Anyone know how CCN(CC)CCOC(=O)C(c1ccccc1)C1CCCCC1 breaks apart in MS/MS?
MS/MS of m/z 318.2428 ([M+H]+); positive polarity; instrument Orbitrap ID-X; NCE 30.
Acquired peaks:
strong (>30%): 91.0542 100.1121 163.0755 173.1328 245.1540
medium (5-30%): 95.0855 105.0699 318.2433
